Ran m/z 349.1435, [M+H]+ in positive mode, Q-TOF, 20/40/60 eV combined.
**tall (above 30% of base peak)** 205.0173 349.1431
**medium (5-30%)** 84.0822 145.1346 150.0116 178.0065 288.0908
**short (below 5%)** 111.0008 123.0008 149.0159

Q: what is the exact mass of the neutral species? 348.1353. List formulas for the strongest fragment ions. 288.0908 C15H15ClN3O+, 205.0173 C10H6ClN2O+, 145.1346 C7H17N2O+, 84.0822 C5H10N+. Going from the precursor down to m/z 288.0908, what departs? C2H7NO. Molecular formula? C17H21ClN4O2. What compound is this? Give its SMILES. O=C(c1c[nH]nc1-c1ccccc1Cl)N1CCCC(NCCO)C1. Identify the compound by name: 2-({1-[3-(2-chlorophenyl)-1H-pyrazole-4-carbonyl]piperidin-3-yl}amino)ethan-1-ol.
